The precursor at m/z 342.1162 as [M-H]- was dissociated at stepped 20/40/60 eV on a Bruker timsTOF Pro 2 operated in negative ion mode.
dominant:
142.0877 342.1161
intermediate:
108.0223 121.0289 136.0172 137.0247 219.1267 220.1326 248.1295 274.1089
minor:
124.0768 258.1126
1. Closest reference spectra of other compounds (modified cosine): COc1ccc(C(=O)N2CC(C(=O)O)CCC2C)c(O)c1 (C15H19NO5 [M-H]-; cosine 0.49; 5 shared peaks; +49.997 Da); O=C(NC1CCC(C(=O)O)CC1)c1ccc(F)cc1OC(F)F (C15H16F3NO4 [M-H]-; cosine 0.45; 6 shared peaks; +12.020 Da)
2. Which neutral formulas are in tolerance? C14H28Cl2NO2P (0.0 ppm), C16H19F2NO5 (+1.0 ppm), C15H20F2N3O2P (-7.7 ppm), C10H17F4N7S (+9.5 ppm); 64 CHNOPSFCl formulas within 10 ppm
3. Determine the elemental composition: C16H19F2NO5
4. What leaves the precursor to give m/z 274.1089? CH2F2O
5. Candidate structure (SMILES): CC1CC(C(=O)O)CN(Cc2cc3c(cc2OC(F)F)OCO3)C1
